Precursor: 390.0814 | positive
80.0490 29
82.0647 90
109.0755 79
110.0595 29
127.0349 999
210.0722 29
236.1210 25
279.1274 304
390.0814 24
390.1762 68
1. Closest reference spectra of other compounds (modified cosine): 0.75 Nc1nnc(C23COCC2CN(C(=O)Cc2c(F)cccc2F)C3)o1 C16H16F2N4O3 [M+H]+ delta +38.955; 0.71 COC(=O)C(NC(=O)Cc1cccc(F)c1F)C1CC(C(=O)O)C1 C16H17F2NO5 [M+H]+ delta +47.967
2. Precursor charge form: [M+H]+
3. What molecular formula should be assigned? C19H14ClF2N3O2
4. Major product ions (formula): 127.0349 C7H5F2+; 82.0647 C5H8N+
5. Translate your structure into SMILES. O=C1CC(c2nc(-c3ccccc3Cl)no2)CN1Cc1ccc(F)cc1F
6. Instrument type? Orbitrap ID-X
7. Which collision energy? merged NCE 20/30/60
